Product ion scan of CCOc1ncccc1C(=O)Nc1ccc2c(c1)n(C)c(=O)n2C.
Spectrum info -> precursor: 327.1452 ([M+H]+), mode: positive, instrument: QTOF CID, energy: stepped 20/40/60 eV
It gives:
66.034 <3> 94.029 <32> 122.024 <87> 124.038 <4> 150.056 <100> 161.072 <4> 163.074 <4> 178.098 <14> 281.103 <19> 299.114 <6> 327.146 <33>
